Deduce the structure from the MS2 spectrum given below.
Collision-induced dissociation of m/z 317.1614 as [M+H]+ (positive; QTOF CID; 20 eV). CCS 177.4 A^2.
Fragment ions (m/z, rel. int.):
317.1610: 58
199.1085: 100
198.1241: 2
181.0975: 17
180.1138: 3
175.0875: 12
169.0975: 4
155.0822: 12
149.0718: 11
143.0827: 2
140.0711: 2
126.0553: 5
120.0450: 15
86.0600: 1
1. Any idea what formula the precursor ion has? C16H21N4O3+
2. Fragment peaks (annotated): 181.0975 C9H13N2O2+; 175.0875 C10H11N2O+; 120.0450 C7H6NO+
3. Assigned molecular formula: C16H20N4O3
4. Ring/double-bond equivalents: 9
5. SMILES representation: CNC(=O)C1CC(=O)N(C2CN(C(=O)c3cnccc3C)C2)C1
6. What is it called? N-methyl-1-[1-(4-methylpyridine-3-carbonyl)azetidin-3-yl]-5-oxopyrrolidine-3-carboxamide
